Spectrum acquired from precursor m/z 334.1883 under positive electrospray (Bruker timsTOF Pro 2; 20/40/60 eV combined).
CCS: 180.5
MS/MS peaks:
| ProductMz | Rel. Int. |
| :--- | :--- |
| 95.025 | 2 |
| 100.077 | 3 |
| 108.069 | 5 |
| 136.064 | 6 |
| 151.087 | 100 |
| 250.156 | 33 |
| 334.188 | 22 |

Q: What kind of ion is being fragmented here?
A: [M+H]+
Q: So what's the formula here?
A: C16H23N5O3
Q: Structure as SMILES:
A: COC1CC(c2nc(C)no2)N(C(=O)c2cc(C(C)(C)C)n[nH]2)C1
